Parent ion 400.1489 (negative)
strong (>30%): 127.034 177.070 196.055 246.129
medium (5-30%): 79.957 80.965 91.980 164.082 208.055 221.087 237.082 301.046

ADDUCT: [M-H]-
FORMULA: C16H27N5O3S2
PRECURSOR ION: C16H26N5O3S2-
SMILES: CNc1snc(C)c1C(=O)N1CCN(S(=O)(=O)N2CCCCCC2)CC1
NAME: 4-[4-(azepane-1-sulfonyl)piperazine-1-carbonyl]-N,3-dimethyl-1,2-thiazol-5-amine
INSTRUMENT: Bruker timsTOF Pro 2
COLLISION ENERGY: 40 eV
CCS: 194.7
